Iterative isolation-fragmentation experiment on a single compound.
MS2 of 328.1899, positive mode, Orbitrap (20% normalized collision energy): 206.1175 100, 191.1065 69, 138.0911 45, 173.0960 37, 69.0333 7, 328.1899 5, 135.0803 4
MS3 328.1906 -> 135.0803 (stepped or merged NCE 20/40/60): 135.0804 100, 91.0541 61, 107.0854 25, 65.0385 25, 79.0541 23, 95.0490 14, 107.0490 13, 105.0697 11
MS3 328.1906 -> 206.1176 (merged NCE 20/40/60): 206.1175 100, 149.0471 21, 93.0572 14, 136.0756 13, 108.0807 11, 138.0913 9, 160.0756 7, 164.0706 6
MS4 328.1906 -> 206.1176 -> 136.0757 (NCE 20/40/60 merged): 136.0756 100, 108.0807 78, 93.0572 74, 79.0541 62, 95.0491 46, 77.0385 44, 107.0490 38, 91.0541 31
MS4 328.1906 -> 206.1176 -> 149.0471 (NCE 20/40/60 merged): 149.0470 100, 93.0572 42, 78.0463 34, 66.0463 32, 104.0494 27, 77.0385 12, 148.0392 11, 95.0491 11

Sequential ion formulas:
C20H26NO3+ -(C11H15NO2)-> C9H11O+
C20H26NO3+ -(C8H10O)-> C12H16NO2+ -(C4H6O)-> C8H10NO+
C20H26NO3+ -(C8H10O)-> C12H16NO2+ -(C4H9)-> C8H7NO2+
adduct	[M+H]+
formula	C20H25NO3
smiles	CCc1ccc(OCCCC(=O)Nc2cc(C)ccc2OC)cc1
name	4-(4-ethylphenoxy)-N-(2-methoxy-5-methylphenyl)butanamide
